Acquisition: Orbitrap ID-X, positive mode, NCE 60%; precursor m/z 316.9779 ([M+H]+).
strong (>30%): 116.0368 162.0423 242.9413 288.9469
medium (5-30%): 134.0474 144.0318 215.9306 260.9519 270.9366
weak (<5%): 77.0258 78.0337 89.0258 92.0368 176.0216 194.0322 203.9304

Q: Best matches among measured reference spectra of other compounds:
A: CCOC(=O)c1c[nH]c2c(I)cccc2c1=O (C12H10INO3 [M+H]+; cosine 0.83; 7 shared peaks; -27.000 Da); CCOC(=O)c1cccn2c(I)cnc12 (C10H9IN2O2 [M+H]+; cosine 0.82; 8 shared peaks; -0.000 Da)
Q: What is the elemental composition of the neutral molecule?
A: C10H9IN2O2
Q: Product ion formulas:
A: 288.9469 C8H6IN2O2+; 270.9366 C8H4IN2O+; 260.9519 C7H6IN2O+; 242.9413 C7H4IN2+; 162.0423 C8H6N2O2+; 144.0318 C8H4N2O+; 134.0474 C7H6N2O+; 116.0368 C7H4N2+
Q: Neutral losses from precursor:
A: C2H4 (ethylene) to 288.9469; C2H6O (ethanol) to 270.9366
Q: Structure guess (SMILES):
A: CCOC(=O)c1cn2cc(I)ccc2n1
